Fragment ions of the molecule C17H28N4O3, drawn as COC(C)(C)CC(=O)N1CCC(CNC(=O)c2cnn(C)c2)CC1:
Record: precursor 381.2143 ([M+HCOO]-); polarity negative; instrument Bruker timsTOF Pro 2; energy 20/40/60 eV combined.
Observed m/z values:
STRONG (above 30% of base peak) | 303.1828 [C16H23N4O2-], 335.2087 [C17H27N4O3-]
MEDIUM (5-30%) | 221.1410 [C11H17N4O-], 381.2157
WEAK (below 5%) | 124.0524 [C5H6N3O-], 178.1222 [C11H16NO-]
Ion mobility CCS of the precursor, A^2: 200.1
